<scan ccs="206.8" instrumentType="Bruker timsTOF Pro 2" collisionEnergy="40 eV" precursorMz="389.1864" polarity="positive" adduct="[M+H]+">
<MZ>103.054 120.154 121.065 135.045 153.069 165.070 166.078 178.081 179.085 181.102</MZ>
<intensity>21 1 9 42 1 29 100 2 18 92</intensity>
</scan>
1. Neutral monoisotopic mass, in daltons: 388.1787
2. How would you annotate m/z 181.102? C14H13+
3. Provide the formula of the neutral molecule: C24H24N2O3
4. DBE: 14
5. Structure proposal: COc1cccc(C(=O)NCC(=O)NC(Cc2ccccc2)c2ccccc2)c1
